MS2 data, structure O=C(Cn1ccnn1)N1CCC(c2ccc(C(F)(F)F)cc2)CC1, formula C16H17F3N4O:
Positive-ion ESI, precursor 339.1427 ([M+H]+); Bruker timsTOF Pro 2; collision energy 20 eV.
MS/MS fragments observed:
large:
339.144 [C16H18F3N4O+]
medium:
228.101 [C12H13F3N+]; 242.116 [C13H15F3N+]; 263.136; 270.111 [C14H15F3NO+]; 271.123; 291.131; 319.138 [C16H17F2N4O+]
small:
243.128; 249.121
Collision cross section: 186.6
